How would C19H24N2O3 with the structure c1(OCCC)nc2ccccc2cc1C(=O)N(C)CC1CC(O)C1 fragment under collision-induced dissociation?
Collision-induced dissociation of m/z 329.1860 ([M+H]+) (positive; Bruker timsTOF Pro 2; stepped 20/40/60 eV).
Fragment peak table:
>30%:
116.0505 [C8H6N+]	172.0404 [C10H6NO2+]	214.0873 [C13H12NO2+]
5-30%:
128.0505 [C9H6N+]	174.0559 [C10H8NO2+]	185.0720 [C11H9N2O+]	203.0820 [C11H11N2O2+]	269.1295 [C16H17N2O2+]	287.1396 [C16H19N2O3+]	329.1874 [C19H25N2O3+]
<5%:
89.0399	98.0977 [C6H12N+]	144.0458 [C9H6NO+]	158.0608 [C10H8NO+]
